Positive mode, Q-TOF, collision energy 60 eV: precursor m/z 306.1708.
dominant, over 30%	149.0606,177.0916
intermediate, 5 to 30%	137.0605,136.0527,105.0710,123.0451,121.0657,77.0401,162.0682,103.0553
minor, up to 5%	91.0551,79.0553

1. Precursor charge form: [M+H]+
2. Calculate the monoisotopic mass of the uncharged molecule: 305.1627
3. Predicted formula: C17H23NO4
4. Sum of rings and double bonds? 7
5. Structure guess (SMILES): CC(C)(C(=O)NC1CCCOC1)c1ccc2c(c1)OCCO2
6. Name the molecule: 2-(2,3-dihydro-1,4-benzodioxin-6-yl)-2-methyl-N-(oxan-3-yl)propanamide
